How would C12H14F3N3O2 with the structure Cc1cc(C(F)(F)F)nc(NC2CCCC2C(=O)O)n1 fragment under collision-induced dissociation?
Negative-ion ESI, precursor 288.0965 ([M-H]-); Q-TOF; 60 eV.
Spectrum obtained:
large: 106.0415 [C5H4N3-] 176.0440 [C6H5F3N3-]
medium: 68.9965 [CF3-] 134.0226
small: 135.0173
